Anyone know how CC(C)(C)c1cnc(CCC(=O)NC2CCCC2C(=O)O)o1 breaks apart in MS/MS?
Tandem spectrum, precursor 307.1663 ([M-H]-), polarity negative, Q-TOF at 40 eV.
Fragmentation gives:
66.036: 3 <C4H4N->
100.077: 20 <C5H10NO->
110.062: 2 <C6H8NO->
128.072: 100 <C6H10NO2->
134.097: 18 <C9H12N->
138.043: 32 <C6H6N2O2->
152.108: 45 <C9H14NO->
195.114: 71 <C10H15N2O2->
